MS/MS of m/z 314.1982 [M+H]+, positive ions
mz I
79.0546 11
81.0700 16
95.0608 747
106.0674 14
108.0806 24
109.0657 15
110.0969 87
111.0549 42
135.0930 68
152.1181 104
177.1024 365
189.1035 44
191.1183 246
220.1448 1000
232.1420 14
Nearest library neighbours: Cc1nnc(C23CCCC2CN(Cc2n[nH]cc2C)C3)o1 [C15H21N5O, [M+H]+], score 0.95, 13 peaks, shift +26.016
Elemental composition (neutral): C17H23N5O
Which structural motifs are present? tertiary amine, pyrrolidine, pyrazole
Predicted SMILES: Cc1n[nH]cc1CN1CC2CCCC2(c2nnc(C3CC3)o2)C1
MS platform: Bruker timsTOF Pro 2
CE: 40 eV
CCS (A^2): 179.7
